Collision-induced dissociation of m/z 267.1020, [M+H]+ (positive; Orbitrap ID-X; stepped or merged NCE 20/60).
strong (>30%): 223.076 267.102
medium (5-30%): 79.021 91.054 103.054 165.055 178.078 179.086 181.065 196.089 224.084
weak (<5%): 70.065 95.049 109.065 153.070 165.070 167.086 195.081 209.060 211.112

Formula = C17H14O3
Smiles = COc1cc(C)c2c(=O)c(-c3ccccc3)coc2c1
Name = 5-Methyl-7-methoxyisoflavone
